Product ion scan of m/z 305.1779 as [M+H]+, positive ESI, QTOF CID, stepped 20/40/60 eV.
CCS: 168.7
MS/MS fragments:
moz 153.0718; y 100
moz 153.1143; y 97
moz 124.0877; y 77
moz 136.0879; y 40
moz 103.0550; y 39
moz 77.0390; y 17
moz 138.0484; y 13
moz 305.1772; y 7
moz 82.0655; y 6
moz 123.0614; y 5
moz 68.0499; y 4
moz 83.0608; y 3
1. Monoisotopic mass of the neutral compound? 304.1699
2. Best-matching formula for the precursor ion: C16H22FN4O+
3. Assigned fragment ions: 153.0718 C9H10FO+; 123.0614 C8H8F+; 77.0390 C6H5+
4. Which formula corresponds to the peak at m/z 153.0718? C9H10FO+
5. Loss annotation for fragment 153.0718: C7H12N4
6. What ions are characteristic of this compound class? 77.0390 = phenyl
7. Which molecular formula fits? C16H21FN4O
8. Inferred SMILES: COc1cccc(F)c1C(C)NCc1nnc(C2CC2)n1C
